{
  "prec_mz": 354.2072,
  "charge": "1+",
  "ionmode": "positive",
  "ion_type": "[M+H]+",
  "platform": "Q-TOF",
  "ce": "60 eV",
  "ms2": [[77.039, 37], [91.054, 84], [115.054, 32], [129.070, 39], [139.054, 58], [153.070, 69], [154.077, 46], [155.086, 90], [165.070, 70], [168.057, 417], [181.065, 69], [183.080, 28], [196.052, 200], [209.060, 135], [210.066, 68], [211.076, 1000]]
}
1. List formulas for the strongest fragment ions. 211.076 C14H11O2+, 209.060 C14H9O2+, 196.052 C13H8O2+, 181.065 C13H9O+, 168.057 C12H8O+, 165.070 C13H9+, 155.086 C12H11+, 91.054 C7H7+
2. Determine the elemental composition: C22H27NO3
3. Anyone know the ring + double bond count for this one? 10
4. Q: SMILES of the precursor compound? CCCC1(CO)CCN(C(=O)c2ccccc2Oc2cccc(C)c2)C1
